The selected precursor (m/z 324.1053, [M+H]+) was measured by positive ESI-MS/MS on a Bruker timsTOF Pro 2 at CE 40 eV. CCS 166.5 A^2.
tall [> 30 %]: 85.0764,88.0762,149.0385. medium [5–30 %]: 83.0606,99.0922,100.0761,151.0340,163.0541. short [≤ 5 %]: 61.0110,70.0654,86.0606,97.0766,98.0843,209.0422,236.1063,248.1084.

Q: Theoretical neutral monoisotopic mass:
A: 323.0973
Q: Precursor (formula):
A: C11H22N3O4S2+
Q: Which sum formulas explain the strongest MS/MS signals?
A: 149.0385 C4H9N2O2S+, 88.0762 C4H10NO+, 85.0764 C4H9N2+
Q: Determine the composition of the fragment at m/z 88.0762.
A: C4H10NO+
Q: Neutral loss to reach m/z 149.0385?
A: C7H13NO2S
Q: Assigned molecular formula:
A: C11H21N3O4S2
Q: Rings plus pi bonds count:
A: 3
Q: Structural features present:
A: amide, sulfonamide, thioether, piperazine, morpholine
Q: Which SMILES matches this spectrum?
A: C1CN(C(=O)CSC)CCN1S(=O)(=O)N1CCOCC1
